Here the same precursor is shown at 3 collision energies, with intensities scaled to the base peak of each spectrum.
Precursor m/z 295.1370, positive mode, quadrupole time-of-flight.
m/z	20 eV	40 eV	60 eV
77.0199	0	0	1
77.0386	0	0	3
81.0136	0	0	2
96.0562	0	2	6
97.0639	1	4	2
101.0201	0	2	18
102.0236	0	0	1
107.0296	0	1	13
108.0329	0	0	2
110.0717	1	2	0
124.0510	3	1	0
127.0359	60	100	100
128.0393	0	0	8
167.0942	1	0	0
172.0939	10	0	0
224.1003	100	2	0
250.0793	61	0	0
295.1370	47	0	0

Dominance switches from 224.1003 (C11H12F2N3+) to 127.0359 (C7H5F2+) across the collision energy range.
Adduct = [M+H]+
Formula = C14H16F2N4O
Smiles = c1(NC(=O)NCC)c(C)cnn1Cc1cc(F)ccc1F
Name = 1-{1-[(2,5-difluorophenyl)methyl]-4-methyl-1H-pyrazol-5-yl}-3-ethylurea
